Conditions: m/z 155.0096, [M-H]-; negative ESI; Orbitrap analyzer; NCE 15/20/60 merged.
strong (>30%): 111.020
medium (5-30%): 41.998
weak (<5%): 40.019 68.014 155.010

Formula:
C5H4N2O4
Putative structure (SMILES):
O=C(O)c1cc(=O)[nH]c(=O)[nH]1
Identity:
Orotate
Where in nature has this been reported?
Homo sapiens
